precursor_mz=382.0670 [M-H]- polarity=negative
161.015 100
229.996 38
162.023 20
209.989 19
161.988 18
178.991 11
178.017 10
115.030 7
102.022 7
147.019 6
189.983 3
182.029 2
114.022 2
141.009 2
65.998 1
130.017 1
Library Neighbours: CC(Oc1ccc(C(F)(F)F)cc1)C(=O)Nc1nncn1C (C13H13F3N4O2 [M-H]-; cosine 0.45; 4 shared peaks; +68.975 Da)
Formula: C16H15F2N3O4S
Fragments: 161.015 C8H2FN2O-; 115.030 C7H3N2-; 102.022 C6H2N2-
Smiles: O(C)c1c(OC)ccnc1C[S+]([O-])c1nc2ccc(OC(F)F)cc2[nH]1
Name: pantoprazole
Instrument: Orbitrap ID-X
Collision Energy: NCE 60
